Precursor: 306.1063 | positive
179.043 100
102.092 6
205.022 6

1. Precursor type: [M+H]+
2. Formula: C12H14F3N3O3
3. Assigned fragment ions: 205.022 C7H4F3N2O2+; 179.043 C6H6F3N2O+; 102.092 C5H12NO+
4. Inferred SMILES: O=C(NCC1CCOC1)Nc1cc(C(F)(F)F)c[nH]c1=O
5. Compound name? 1-[2-oxo-5-(trifluoromethyl)-1,2-dihydropyridin-3-yl]-3-[(oxolan-3-yl)methyl]urea
6. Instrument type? Bruker timsTOF Pro 2
7. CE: 20 eV
8. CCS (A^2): 162.1
